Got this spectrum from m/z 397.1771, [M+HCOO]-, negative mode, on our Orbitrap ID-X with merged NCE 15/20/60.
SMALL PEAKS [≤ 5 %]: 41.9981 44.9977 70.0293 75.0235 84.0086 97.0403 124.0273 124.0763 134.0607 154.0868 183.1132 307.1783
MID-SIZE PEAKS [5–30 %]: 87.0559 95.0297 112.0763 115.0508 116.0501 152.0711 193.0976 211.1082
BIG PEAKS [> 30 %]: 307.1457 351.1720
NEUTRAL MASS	352.1798
PRECURSOR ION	C19H26FN2O6-
FRAGMENTS	351.1720 C18H24FN2O4-; 193.0976 C10H13N2O2-; 152.0711 C8H10NO2-; 115.0508 C4H7N2O2-; 112.0763 C6H10NO-
NEUTRAL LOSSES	CH2O2 (formic acid from the adduct) to 351.1720
DIAGNOSTIC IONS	41.9981 = cyanate
FORMULA	C18H25FN2O4
RDBE	7
GROUPS	amide, alcohol, benzene ring, aryl fluoride
SMILES	C(=O)(NCC(O)c1ccccc1F)C(NC(=O)C1CCCC1)C(C)O
